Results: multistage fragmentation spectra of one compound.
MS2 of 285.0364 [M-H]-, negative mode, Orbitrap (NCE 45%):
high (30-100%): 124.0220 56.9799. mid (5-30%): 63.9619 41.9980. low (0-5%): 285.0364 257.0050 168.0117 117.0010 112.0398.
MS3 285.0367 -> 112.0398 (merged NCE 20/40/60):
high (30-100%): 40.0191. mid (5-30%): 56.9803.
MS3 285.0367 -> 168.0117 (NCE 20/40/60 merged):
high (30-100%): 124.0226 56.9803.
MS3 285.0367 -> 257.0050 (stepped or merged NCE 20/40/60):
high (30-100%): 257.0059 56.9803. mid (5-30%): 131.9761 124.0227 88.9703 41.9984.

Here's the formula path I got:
C11H13N2O3S2- -(C2H4)-> C9H9N2O3S2-
- What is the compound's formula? C11H14N2O3S2
- Assigned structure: O=C(NS(=O)(=O)C1CCC1)c1cnc(C2CC2)s1
